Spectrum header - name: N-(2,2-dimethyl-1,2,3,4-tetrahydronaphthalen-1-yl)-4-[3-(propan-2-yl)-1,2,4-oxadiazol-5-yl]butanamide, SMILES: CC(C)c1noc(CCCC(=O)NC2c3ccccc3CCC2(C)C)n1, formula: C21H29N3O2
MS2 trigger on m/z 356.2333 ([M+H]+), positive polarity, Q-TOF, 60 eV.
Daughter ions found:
117.0706: 100
115.0549: 19
91.0548: 12
131.0861: 10
159.1176: 8
129.0707: 6
130.0783: 5
105.0707: 3
144.0944: 3
Ion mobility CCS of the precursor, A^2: 192.5
